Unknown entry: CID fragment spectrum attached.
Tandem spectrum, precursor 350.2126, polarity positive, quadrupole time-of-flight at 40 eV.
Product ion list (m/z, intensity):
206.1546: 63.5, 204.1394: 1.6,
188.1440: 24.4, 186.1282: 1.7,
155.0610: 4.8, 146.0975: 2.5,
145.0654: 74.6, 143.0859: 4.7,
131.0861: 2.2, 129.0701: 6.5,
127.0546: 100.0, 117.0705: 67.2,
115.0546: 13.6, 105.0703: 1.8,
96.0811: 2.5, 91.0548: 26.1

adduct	[M+H]+
precursor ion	C23H28NO2+
formula	C23H27NO2
groups	amide, alcohol, benzene ring, piperidine
name	{4-benzyl-1-[(1S,2S)-2-phenylcyclopropanecarbonyl]piperidin-4-yl}methanol
smiles	O=C(C1CC1c1ccccc1)N1CCC(CO)(Cc2ccccc2)CC1
